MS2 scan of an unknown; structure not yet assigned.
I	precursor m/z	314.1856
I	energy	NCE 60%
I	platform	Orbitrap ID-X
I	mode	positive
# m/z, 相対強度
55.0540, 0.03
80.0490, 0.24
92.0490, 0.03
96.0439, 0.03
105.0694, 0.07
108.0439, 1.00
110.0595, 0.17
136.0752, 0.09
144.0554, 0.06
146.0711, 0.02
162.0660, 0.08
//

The [M+H]+ assignment implies a neutral mass of 314.1856 - 1.0073 = 313.1783 Da.
Even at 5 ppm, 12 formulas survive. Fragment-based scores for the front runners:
C13H24ClN7 +0.5 ppm, 24%
C18H23N3O2 -2.2 ppm, 94%
C11H20FN9O +2.7 ppm, 91%
C11H23N9S -4.4 ppm, 20%
Result: C18H23N3O2 explains the most MS/MS signal at -2.2 ppm, RDBE 9.
Breaking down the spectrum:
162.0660 C8H8N3O+, loss of C10H16O
144.0554 C8H6N3+, loss of C10H18O2
136.0752 C8H10NO+, loss of C10H14N2O
110.0595 C6H8NO+, loss of C12H16N2O
108.0439 C6H6NO+, loss of C12H18N2O
105.0694 C8H9+, loss of C10H15N3O2
80.0490 C5H6N+, loss of C13H18N2O2
Structural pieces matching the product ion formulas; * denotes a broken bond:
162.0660 *NC(=O)N(C)Cc1cccnc1*
136.0752 *Cc1cccnc1OCC
105.0694 *CCc1ccccc1
80.0490 *c1cccnc1*
The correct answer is 3-[(2-ETHOXYPYRIDIN-3-YL)METHYL]-3-METHYL-1-(2-PHENYLETHYL)UREA, C18H23N3O2, SMILES C(c1cccnc1OCC)N(C)C(=O)NCCc1ccccc1.
